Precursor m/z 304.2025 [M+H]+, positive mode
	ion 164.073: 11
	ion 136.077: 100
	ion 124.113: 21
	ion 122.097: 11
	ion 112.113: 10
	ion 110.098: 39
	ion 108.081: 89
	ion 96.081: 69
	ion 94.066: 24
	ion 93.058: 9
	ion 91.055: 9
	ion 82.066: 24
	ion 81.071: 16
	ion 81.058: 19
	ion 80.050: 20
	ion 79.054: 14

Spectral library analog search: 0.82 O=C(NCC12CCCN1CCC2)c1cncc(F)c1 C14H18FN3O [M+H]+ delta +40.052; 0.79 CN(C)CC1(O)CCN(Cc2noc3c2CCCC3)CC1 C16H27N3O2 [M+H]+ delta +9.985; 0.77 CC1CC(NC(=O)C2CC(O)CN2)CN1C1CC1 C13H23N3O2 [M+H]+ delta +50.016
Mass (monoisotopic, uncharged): 303.1947
Which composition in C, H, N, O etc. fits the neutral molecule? C17H25N3O2
Key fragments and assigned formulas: 136.077 C8H10NO+; 110.098 C7H12N+; 108.081 C7H10N+; 96.081 C6H10N+; 82.066 C5H8N+
Identified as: 2-[2-(cyclopropylmethyl)-4-methyl-1,3-oxazole-5-carbonyl]-7-methyl-2,7-diazaspiro[4.4]nonane
What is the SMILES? Cc1nc(CC2CC2)oc1C(=O)N1CCC2(CCN(C)C2)C1
Instrument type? Bruker timsTOF Pro 2
Collision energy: 60 eV
CCS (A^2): 182.7
